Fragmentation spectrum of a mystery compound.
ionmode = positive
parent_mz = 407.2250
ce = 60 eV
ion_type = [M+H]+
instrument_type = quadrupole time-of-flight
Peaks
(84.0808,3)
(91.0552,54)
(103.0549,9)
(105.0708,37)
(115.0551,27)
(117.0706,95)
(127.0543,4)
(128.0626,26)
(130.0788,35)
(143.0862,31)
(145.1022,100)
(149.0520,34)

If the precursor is [M+H]+, then M = 407.2250 - 1.0073 = 406.2177 Da.
Taking C24H27FN4O from the 79 candidates at 10 ppm (+2.1 ppm error, RDBE 13).
Working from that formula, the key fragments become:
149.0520 C8H6FN2+, loss of C16H22N2O
127.0543 C10H7+, loss of C14H21FN4O
Q: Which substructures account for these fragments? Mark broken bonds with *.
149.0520 *Cc1nc2cc(F)ccc2[nH]1
Structure: O=C(NCc1nc2cc(F)ccc2[nH]1)C1CCN(CC2CCCc3ccccc32)C1 (C24H27FN4O).
